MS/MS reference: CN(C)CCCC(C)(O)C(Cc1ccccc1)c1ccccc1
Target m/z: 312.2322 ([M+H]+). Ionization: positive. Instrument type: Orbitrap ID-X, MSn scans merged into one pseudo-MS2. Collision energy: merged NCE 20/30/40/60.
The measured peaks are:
51.0229 (21)
58.0650 (14)
65.0385 (39)
77.0385 (22)
79.0541 (13)
84.0807 (9)
91.0541 (85)
95.0490 (15)
103.0542 (47)
105.0697 (49)
115.0541 (15)
116.0620 (12)
129.0698 (9)
131.0854 (49)
165.0698 (60)
166.0777 (25)
181.1011 (44)
185.0961 (16)
294.2215 (100)
312.2320 (37)
